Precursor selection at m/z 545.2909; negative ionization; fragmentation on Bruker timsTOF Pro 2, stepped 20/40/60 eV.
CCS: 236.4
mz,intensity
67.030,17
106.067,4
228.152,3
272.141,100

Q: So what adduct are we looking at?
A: [2M-H]-
Q: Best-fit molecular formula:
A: C15H19N3O2
Q: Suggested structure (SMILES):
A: Cc1cc(NC(C)CCn2cccn2)cc(C(=O)O)c1
